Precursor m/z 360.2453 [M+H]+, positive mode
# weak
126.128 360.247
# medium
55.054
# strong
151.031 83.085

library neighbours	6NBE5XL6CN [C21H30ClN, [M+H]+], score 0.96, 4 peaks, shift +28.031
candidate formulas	C23H34ClN (+0.1 ppm), C18H31F2N3O2 (-1.1 ppm), C20H35ClFNO (-3.1 ppm), C11H28F3N9O (+3.2 ppm), C21H33N3S (-4.2 ppm); 11 CHNOPSFCl formulas within 5 ppm
formula	C23H34ClN
fragments	151.031 C9H8Cl+, 83.085 C6H11+, 55.054 C4H7+
rdbe	7
groups	tertiary amine, benzene ring, aryl chloride
smiles	Clc1cc(C=CCN(CC)C2CCCCC2)ccc1C1CCCCC1
instrument	Orbitrap ID-X
collision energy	NCE 30
